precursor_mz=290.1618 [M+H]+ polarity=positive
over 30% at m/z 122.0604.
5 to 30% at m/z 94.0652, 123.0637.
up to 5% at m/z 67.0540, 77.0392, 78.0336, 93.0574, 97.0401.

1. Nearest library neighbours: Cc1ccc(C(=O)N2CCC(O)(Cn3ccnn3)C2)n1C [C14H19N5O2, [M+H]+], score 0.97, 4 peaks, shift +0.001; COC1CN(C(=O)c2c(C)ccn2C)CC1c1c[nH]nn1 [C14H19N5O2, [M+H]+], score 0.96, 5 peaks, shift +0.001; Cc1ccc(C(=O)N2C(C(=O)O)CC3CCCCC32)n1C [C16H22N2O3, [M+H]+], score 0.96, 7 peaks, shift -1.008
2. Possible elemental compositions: C11H20FN5O3 (-1.7 ppm), C14H19N5O2 (+2.2 ppm), C12H24N3O3P (-3.5 ppm), C9H19F4N5O (+6.7 ppm); 12 CHNOPSFCl formulas within 10 ppm
3. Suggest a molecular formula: C14H19N5O2
4. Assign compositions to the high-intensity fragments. 122.0604 C7H8NO+; 94.0652 C6H8N+
5. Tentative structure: C1(O)(Cn2ccnn2)CCN(C(=O)c2c(C)ccn2C)C1
6. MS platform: Bruker timsTOF Pro 2
7. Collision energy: 40 eV
8. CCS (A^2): 161.8
